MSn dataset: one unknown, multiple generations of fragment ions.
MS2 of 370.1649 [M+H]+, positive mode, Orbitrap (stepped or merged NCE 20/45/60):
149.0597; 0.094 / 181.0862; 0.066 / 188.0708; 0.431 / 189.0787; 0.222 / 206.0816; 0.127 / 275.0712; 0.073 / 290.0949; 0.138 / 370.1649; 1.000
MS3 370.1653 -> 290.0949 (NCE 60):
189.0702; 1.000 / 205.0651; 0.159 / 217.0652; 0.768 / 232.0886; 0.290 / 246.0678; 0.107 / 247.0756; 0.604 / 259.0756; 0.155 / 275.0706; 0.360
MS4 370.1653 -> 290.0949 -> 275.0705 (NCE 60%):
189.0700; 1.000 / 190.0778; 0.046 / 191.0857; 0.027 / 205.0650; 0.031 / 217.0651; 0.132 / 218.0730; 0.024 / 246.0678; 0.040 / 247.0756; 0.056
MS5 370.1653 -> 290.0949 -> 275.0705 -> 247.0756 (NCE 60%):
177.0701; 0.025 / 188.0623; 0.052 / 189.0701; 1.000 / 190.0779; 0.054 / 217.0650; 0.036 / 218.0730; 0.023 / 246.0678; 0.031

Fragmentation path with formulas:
C21H24NO5+ -(C2H10NO2)-> C19H14O3+ -(CH3)-> C18H11O3+ -(CO)-> C17H11O2+
Chemical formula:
C21H23NO5
Give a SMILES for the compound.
COc1ccc2c(c1OC)CN(C)CCc1cc3c(cc1C(=O)C2)OCO3
Compound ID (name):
Allocryptopine
